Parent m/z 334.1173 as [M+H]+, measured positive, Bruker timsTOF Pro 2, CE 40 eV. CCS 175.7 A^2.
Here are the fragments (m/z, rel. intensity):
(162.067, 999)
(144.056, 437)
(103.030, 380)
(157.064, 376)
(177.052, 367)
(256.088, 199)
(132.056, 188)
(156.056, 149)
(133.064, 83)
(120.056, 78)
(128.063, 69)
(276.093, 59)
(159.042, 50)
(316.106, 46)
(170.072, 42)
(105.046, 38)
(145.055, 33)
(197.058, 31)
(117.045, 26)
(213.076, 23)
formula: C17H14F3N3O
rdbe: 11
groups: alcohol; aniline nitrogen; nitrile; benzene ring; pyridine; pyrrolidine; trifluoromethyl
smiles: N#Cc1ccnc(N2CC(O)CC2c2cccc(C(F)(F)F)c2)c1
name: 2-{4-hydroxy-2-[3-(trifluoromethyl)phenyl]pyrrolidin-1-yl}pyridine-4-carbonitrile
